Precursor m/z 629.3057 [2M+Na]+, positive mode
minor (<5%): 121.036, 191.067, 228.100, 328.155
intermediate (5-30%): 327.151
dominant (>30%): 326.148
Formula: C16H21N3O3
Smiles: Cc1cc(NC(=O)CN(C)C(CO)Cc2ccccc2)no1
Instrument: Bruker timsTOF Pro 2
Collision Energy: 20/40/60 eV combined
Ccs: 263.9
